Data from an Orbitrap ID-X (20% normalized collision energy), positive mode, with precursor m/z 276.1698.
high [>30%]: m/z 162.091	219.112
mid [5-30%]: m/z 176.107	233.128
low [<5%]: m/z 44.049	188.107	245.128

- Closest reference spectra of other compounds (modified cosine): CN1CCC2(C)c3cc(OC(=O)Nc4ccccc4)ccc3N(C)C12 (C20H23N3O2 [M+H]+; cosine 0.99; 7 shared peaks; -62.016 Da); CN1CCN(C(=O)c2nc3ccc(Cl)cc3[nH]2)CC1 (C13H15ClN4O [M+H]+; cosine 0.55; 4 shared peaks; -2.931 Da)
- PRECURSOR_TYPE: [M+H]+
- Formula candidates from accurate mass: C10H22ClN7 (0.0 ppm), C10H21F4N3O (+1.6 ppm), C8H18FN9O (+2.5 ppm), C15H21N3O2 (-3.1 ppm)
- Which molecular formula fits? C15H21N3O2
- Assign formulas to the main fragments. 245.128 C14H17N2O2+, 233.128 C13H17N2O2+, 219.112 C12H15N2O2+, 188.107 C12H14NO+, 176.107 C11H14NO+, 162.091 C10H12NO+
- What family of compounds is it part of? Pyrroloindoles
- Natural-product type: Alkaloids; Tryptophan alkaloids
- Predicted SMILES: CNC(=O)Oc1ccc2c(c1)C1(C)CCN(C)C1N2C
- Name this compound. physostigmine
- Known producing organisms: Physostigma venenosum, Streptomyces griseofuscus, Streptomyces albospinus
